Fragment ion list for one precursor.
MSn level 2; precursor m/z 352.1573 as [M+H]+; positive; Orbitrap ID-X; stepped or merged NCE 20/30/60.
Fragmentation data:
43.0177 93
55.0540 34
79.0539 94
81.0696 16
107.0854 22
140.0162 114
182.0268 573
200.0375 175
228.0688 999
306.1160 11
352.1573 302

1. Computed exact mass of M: 351.1504
2. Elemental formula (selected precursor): C18H26NO4S+
3. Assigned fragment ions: 228.0688 C10H14NO3S+; 200.0375 C8H10NO3S+; 182.0268 C8H8NO2S+; 79.0539 C6H7+; 55.0540 C4H7+; 43.0177 C2H3O+
4. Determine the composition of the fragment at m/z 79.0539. C6H7+
5. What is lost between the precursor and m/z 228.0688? C8H12O
6. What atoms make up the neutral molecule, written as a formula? C18H25NO4S
7. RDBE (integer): 7
8. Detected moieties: ester; amide; ketone; thiophene
9. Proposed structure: CCOC(=O)c1c(NC(=O)CCC2CCCC2)sc(C(C)=O)c1C
